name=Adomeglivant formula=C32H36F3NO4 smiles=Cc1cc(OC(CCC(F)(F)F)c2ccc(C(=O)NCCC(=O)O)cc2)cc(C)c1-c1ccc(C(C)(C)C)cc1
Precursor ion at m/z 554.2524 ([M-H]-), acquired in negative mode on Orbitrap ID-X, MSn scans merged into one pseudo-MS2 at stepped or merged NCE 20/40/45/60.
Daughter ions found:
strong (>30%): 41.9984 [CNO-] 146.0611 [C9H8NO-] 218.0818 [C12H12NO3-] 554.2509 [C32H35F3NO4-]
medium (5-30%): 221.0967 228.0637 [C11H9F3NO-] 229.0715 [C11H10F3NO-] 235.1123 [C17H15O-] 237.1280 [C17H17O-] 301.0921
weak (<5%): 234.1044 253.1595 [C18H21O-] 300.0842 482.2312 [C29H31F3NO2-]
